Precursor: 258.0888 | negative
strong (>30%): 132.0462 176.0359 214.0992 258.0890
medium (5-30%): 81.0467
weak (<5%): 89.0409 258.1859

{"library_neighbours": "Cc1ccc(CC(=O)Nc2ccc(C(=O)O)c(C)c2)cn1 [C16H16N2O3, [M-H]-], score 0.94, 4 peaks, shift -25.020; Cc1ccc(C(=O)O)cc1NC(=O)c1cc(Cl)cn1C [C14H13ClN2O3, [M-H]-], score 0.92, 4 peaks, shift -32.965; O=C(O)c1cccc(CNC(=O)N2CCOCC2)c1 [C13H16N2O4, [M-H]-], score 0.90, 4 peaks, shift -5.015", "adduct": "[M-H]-", "formula": "C13H13N3O3", "rdbe": "9", "smiles": "Cc1cc(NC(=O)c2ccnn2C)ccc1C(=O)O", "instrument": "Bruker timsTOF Pro 2", "collision_energy": "stepped 20/40/60 eV", "ccs": "159.8"}
